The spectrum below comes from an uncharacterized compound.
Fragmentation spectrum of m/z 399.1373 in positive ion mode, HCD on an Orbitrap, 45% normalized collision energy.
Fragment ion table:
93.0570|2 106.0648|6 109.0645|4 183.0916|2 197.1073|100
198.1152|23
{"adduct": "[M+H]+", "formula": "C21H22N2O4S", "groups": "methoxy, aniline nitrogen, sulfonamide, benzene ring, pyridine", "smiles": "N(c1cccc(CCc2ccccn2)c1)S(=O)(=O)c1cc(OC)ccc1OC"}
